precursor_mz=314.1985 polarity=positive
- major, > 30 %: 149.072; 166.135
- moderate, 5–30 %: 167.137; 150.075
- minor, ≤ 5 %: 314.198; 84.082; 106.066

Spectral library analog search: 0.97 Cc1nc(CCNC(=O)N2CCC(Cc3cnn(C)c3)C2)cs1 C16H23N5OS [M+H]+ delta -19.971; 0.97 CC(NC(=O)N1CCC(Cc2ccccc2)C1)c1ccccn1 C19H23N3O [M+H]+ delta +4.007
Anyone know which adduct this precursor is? [M+H]+
Molecular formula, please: C17H23N5O
Which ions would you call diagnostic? 84.082 = tetrahydropyridinium (piperidine type)
Proposed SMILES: Cc1cnn(C2CCN(C(=O)NCCc3ccccn3)CC2)c1
Instrument: Bruker timsTOF Pro 2
Collision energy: 20 eV
Collision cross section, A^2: 179.1
